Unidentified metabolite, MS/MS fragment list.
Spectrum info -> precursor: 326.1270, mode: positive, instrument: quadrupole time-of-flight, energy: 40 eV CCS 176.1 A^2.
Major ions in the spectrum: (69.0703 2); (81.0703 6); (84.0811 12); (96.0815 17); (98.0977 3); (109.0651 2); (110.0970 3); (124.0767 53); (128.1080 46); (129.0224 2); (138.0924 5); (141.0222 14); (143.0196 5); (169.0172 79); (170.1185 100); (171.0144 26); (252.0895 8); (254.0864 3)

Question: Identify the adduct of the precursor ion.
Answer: [M+H]+
Question: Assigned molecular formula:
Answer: C15H20ClN3O3
Question: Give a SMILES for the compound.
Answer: O=C(CC1CCCCN1CC(=O)Nc1ccc(Cl)cn1)OC
